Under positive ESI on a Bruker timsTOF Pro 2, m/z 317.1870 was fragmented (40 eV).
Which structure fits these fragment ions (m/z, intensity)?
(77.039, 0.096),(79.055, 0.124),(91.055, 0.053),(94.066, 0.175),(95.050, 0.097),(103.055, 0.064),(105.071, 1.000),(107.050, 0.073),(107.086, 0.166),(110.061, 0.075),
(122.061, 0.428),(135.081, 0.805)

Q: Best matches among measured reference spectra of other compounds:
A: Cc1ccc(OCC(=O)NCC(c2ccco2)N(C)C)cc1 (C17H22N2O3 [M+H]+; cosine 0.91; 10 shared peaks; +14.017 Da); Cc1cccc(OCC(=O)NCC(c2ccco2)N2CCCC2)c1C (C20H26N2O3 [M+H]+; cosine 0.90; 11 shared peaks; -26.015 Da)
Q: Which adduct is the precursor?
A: [M+H]+
Q: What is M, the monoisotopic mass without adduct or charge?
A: 316.1787
Q: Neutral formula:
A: C18H24N2O3
Q: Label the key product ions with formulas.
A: 135.081 C9H11O+, 122.061 C7H8NO+, 107.086 C8H11+, 105.071 C8H9+, 94.066 C6H8N+
Q: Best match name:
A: N-[2-(dimethylamino)-2-(furan-2-yl)ethyl]-2-(3,5-dimethylphenoxy)acetamide
Q: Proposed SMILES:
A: Cc1cc(C)cc(OCC(=O)NCC(c2ccco2)N(C)C)c1
